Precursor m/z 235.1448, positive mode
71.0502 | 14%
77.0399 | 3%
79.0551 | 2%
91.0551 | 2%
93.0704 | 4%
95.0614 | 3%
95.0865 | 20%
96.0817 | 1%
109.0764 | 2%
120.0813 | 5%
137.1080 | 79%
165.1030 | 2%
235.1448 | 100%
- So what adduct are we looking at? [M+H-NH3]+
- Neutral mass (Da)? 251.1634
- Elemental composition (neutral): C13H21N3O2
- Major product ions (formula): 137.1080 C8H13N2+, 95.0865 C7H11+, 93.0704 C7H9+, 71.0502 C4H7O+
- Propose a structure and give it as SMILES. NC1(c2noc(C3CCCO3)n2)CCCCCC1
- MS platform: Bruker timsTOF Pro 2
- Energy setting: stepped 20/40/60 eV
- CCS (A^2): 155.1
